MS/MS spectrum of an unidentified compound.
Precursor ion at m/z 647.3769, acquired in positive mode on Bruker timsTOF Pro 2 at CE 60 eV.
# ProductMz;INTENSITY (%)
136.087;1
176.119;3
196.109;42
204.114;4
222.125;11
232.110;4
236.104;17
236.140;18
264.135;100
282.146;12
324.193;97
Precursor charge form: [2M+H]+
What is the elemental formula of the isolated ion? C32H51N6O8+
Q: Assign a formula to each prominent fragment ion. 324.193 C16H26N3O4+, 264.135 C13H18N3O3+, 196.109 C9H14N3O2+
What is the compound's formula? C16H25N3O4
Predicted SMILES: COC(=O)C1CCc2nnc(C3(OC(C)C)CCOC3)n2CC1
